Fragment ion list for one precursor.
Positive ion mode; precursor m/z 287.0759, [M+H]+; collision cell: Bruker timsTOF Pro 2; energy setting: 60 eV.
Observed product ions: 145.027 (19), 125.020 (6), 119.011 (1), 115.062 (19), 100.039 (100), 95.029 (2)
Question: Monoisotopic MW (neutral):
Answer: 286.0678
Question: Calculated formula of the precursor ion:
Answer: C11H10F3N4O2+
Question: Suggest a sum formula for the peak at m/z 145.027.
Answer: C7H4F3+
Question: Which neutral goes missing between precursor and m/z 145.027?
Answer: C4H6N4O2
Question: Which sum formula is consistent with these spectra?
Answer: C11H9F3N4O2
Question: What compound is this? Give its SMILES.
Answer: COc1nc(NC(=O)Cc2cc(F)c(F)cc2F)n[nH]1
